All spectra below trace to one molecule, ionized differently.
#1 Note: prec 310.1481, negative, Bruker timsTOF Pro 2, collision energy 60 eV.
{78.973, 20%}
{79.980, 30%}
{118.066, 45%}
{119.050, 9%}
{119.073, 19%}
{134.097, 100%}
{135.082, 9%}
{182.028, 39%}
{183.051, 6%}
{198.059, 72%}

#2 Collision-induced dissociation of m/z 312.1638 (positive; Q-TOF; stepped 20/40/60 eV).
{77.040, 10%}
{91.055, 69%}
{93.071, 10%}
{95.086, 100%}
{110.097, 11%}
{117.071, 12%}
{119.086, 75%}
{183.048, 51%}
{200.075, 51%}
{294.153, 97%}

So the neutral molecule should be 311.1554 from 310.1481 as [M-H]-; 311.1565 from 312.1638 as [M+H]+.
1. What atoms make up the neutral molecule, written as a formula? C16H25NO3S
2. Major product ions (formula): from the [M+H]+ precursor, 294.153 C16H24NO2S+, 183.048 C9H11O2S+, 119.086 C9H11+, 95.086 C7H11+, 91.055 C7H7+
3. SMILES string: C1(C)(CO)CCCC1NS(=O)(=O)c1cccc(C(C)C)c1
